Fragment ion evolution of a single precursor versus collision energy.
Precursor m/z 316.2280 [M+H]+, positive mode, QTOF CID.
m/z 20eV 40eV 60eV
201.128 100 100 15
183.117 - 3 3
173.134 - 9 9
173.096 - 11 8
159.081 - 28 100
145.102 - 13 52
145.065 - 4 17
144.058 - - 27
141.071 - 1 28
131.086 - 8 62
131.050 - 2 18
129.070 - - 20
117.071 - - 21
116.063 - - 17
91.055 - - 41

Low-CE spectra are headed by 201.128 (C14H17O+); high-CE spectra are headed by 159.081 (C11H11O+).
FORMULA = C20H29NO2
SMILES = OC1CCC(NC2CCCOc3cc4c(cc32)CCCC4)CC1
NAME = 4-({2H,3H,4H,5H,7H,8H,9H,10H-naphtho[2,3-b]oxepin-5-yl}amino)cyclohexan-1-ol
